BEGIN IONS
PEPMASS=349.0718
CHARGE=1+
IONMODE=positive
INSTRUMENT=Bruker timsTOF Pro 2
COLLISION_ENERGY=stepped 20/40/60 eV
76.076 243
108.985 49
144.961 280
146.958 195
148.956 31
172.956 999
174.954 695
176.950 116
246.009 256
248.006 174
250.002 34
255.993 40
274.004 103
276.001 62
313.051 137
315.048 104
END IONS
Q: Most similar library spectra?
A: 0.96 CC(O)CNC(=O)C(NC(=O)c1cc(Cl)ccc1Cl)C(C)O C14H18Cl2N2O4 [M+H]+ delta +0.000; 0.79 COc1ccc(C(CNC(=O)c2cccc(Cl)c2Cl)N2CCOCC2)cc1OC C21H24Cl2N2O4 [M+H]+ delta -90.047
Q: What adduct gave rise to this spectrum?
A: [M+H]+
Q: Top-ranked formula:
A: C14H18Cl2N2O4
Q: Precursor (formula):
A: C14H19Cl2N2O4+
Q: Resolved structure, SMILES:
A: CC(CO)NC(=O)C(NC(=O)c1cc(Cl)ccc1Cl)C(C)O
